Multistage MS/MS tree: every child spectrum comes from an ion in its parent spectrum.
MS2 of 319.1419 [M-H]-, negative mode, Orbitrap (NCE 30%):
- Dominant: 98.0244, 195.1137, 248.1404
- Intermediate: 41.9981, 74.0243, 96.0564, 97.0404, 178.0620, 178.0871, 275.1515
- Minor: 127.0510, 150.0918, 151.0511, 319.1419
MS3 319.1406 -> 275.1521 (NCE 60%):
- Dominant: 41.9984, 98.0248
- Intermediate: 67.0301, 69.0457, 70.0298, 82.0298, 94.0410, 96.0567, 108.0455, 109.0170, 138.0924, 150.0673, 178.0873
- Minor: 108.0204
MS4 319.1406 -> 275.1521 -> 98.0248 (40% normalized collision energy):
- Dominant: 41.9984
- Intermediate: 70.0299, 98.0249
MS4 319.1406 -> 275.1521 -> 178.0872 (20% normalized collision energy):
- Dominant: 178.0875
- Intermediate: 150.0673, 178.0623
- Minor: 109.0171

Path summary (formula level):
C15H19N4O4- -(CO2)-> C14H19N4O2- -(C10H15N3)-> C4H4NO2-
C15H19N4O4- -(CO2)-> C14H19N4O2- -(C4H7N3)-> C10H12NO2-
Formula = C15H20N4O4
Smiles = O=C(O)Cn1cc(NC(=O)C2CC(=O)N(C3CCCC3)C2)cn1
